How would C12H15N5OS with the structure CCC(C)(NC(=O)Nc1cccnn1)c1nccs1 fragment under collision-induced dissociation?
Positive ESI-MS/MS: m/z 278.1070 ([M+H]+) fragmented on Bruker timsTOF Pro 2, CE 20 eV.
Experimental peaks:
140.053 100 C7H10NS+; 122.035 61 C5H4N3O+; 157.080 16 C7H13N2S+; 183.059 5 C8H11N2OS+; 96.056 5 C4H6N3+; 139.062 4 C5H7N4O+
Ion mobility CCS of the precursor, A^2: 157.9
